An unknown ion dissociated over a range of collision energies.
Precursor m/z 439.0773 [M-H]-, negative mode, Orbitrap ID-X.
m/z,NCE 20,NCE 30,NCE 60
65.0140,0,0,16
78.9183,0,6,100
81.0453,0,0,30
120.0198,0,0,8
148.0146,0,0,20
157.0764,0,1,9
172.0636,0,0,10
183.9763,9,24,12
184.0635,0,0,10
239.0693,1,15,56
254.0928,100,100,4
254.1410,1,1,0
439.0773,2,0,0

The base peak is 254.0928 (C14H12N3O2-) when the collision energy is low and 78.9183 (Br-) when it is high.
Formula: C21H21BrN4O2
Smiles: Cc1cc(Br)ccc1NC(=O)CN(C)C(=O)c1cc(Cc2ccccc2)[nH]n1
Name: 2-[1-(3-benzyl-1H-pyrazol-5-yl)-N-methylformamido]-N-(4-bromo-2-methylphenyl)acetamide
